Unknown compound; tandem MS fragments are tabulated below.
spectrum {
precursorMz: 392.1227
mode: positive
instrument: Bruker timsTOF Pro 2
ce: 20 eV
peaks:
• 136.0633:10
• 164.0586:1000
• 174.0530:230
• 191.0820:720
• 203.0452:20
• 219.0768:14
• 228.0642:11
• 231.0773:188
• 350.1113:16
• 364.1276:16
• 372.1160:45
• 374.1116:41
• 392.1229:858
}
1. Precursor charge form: [M+H]+
2. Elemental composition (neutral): C19H16F3N3O3
3. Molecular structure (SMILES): O=C1COc2cc(NC3CCN(c4ccc(C(F)(F)F)cc4)C3=O)ccc2N1
